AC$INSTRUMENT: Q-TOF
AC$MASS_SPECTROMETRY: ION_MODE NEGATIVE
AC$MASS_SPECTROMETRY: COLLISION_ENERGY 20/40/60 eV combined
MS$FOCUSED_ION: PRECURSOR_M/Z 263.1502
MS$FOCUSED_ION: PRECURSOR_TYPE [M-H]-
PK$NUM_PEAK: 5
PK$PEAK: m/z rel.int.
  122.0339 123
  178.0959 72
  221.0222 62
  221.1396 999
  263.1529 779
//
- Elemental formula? C13H20N4O2
- Annotated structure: CC(=O)N1CCC(C)(C(=O)Nc2cn(C)nc2C)C1
